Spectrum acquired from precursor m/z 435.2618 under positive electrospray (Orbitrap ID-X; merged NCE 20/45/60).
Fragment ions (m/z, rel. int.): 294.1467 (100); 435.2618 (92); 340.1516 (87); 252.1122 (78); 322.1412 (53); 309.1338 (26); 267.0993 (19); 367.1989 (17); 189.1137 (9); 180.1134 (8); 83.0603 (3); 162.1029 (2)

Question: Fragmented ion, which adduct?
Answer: [M+H]+
Question: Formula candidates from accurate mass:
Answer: C20H39N2O6P (-0.1 ppm), C23H30N8O (+0.6 ppm), C27H37ClF2 (-1.5 ppm), C17H37F3N4O3S (+1.6 ppm), C18H30F4N8 (+3.6 ppm); 37 CHNOPSFCl formulas within 5 ppm
Question: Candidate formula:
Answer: C23H30N8O
Question: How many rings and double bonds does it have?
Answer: 13
Question: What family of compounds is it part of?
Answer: Diazinanes / Piperazines
Question: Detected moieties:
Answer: amide; secondary amine; pyridine; piperazine; pyrimidine
Question: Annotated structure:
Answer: CN(C)C(=O)c1cc2cnc(Nc3ccc(N4CCNCC4)cn3)nc2n1C1CCCC1
Question: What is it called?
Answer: Ribociclib
